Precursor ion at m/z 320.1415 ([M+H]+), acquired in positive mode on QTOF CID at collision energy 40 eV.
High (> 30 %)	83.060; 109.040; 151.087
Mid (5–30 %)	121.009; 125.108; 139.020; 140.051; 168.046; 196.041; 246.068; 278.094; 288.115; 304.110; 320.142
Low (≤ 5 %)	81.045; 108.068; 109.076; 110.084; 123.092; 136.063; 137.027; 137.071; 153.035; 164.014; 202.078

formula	C16H18FN3O3
smiles	c1(C(C)C)cc(C(=O)Nc2ccc(C(=O)OC)c(F)c2)n(C)n1
